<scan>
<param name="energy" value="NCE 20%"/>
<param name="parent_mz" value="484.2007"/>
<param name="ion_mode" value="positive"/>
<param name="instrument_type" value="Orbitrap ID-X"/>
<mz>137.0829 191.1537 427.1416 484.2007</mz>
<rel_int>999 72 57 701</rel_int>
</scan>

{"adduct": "[M+H]+", "formula": "C24H29N5O4S", "rdbe": "13", "groups": "amide; aniline nitrogen; sulfonamide; benzene ring; piperazine; pyrazole", "smiles": "CCOc1ccc(NS(=O)(=O)c2cc(C(=O)N3CCN(c4cccc(C)c4)C(C)C3)n[nH]2)cc1"}
